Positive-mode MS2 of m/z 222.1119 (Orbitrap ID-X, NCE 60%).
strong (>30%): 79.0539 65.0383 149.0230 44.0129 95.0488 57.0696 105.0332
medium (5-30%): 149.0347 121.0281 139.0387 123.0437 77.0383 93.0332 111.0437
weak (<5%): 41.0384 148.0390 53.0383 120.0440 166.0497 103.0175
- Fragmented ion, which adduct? [M+H]+
- Composition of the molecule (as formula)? C12H15NO3
- Which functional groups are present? carboxylic acid; amide; benzene ring
- Annotation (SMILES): CC(C)(C)NC(=O)c1ccc(C(=O)O)cc1
- What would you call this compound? 4-(tert-butylcarbamoyl)benzoic acid
